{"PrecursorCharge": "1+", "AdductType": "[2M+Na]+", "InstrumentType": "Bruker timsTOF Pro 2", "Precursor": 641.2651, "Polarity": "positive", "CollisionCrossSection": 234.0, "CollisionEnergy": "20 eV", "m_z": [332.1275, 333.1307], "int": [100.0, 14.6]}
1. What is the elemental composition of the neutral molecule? C16H20FNO4
2. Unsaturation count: 7
